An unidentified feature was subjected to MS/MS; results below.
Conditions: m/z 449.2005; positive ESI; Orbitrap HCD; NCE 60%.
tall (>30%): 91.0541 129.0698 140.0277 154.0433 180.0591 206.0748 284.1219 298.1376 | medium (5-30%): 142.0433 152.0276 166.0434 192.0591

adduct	[M+H]+
formula	C25H28N4O2S
smiles	COc1ccccc1NC(=O)CSc1nccnc1N1CCC(Cc2ccccc2)CC1
